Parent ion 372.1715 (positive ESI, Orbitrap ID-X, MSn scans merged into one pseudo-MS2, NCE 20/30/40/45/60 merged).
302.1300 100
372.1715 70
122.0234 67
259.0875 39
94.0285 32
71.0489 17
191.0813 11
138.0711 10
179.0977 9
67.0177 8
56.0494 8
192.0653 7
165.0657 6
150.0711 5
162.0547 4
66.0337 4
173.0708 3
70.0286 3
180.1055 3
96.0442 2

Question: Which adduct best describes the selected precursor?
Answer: [M+H]+
Question: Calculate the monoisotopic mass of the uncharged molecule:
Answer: 371.1645
Question: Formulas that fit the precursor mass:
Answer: C20H22FN3O3 (-0.8 ppm), C8H22F5N9S (+0.9 ppm), C15H23ClFN7O (+1.5 ppm), C12H24ClF2N7O2 (-1.6 ppm); 35 CHNOPSFCl formulas within 5 ppm
Question: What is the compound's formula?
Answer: C20H22FN3O3
Question: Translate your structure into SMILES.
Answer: c1c(C(=O)N2CCN(c3ccc(F)cc3)CC2)ccnc1OC1CCOC1
